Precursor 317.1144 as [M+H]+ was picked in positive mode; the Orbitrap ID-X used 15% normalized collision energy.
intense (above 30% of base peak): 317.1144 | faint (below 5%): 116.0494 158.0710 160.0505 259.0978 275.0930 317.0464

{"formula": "C17H12N6O", "name": "2-[2-(4-Amino-furazan-3-yl)-benzoimidazol-1-ylmethyl]-benzonitrile", "smiles": "N#Cc1ccccc1Cn1c(-c2nonc2N)nc2ccccc21"}
